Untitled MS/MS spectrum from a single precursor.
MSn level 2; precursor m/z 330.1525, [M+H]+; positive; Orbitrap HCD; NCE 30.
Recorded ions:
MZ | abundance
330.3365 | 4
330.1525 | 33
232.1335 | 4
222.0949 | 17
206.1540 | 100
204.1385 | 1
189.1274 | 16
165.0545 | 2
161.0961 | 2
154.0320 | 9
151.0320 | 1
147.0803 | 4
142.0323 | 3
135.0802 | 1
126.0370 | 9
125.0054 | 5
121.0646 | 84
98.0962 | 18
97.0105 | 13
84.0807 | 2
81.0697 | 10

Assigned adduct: [M+H]+. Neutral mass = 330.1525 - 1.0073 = 329.1452 Da.
Mass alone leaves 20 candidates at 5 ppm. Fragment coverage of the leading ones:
C19H23NO2S +0.8 ppm, 99%
C16H24FNO3S -2.6 ppm, 100%
C16H21F2NO4 +4.1 ppm, 81%
Parsimony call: C19H23NO2S (+0.8 ppm, RDBE 9) beats C16H24FNO3S, which covers the fragments equally but needs more heteroatom kinds.
Assign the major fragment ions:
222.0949 C12H16NOS+, loss of C7H8O
206.1540 C13H20NO+, loss of C6H4OS
189.1274 C13H17O+, loss of C6H7NOS
154.0320 C7H8NOS+, loss of C12H16O
126.0370 C6H8NS+, loss of C13H16O2
121.0646 C8H9O+, loss of C11H15NOS
98.0962 C6H12N+, loss of C13H12O2S
97.0105 C5H5S+, loss of C14H19NO2
81.0697 C6H9+, loss of C13H15NO2S
Portions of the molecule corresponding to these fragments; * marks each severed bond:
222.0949 *C1CCCCN(C(=O)Cc2ccsc2)C1
206.1540 *N1CCCCC(c2ccc(OC)cc2)C1
189.1274 *CCCCC(C*)c1ccc(OC)cc1
121.0646 *C(*)c1ccc(OC)cc1
Assigned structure COc1ccc(C2CCCCN(C(=O)Cc3ccsc3)C2)cc1; molecular formula C19H23NO2S.
